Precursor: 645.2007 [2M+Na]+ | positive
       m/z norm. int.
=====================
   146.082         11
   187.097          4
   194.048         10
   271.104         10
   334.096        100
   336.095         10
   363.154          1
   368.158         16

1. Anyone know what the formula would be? C12H17N5O3S
2. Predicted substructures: sulfonamide; imidazole
3. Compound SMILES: CC(C)Cn1cnc(S(=O)(=O)Nc2noc(C3CC3)n2)c1
4. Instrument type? Bruker timsTOF Pro 2
5. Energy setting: 60 eV
6. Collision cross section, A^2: 254.6
